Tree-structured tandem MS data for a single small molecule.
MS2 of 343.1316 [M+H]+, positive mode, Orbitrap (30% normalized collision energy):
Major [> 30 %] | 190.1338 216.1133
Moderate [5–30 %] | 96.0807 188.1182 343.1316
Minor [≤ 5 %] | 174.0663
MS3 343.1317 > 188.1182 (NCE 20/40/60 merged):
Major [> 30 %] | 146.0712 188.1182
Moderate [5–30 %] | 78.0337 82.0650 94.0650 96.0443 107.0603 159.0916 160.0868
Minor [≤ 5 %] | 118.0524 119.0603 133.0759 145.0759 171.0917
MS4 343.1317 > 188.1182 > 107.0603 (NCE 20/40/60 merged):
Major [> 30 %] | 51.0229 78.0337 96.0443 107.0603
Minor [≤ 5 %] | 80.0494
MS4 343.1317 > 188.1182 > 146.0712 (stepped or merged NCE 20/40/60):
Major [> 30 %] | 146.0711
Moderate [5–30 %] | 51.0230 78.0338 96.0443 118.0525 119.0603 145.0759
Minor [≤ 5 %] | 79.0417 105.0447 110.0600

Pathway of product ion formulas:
C18H20ClN4O+ -(C7H6ClNO)-> C11H14N3+ -(C5H7N)-> C6H7N2+
C18H20ClN4O+ -(C7H6ClNO)-> C11H14N3+ -(C3H6)-> C8H8N3+
Question: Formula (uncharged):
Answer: C18H19ClN4O
Question: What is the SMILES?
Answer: O=C(Nc1ccccc1Cl)N1CCC2CN(c3ccccn3)CC21
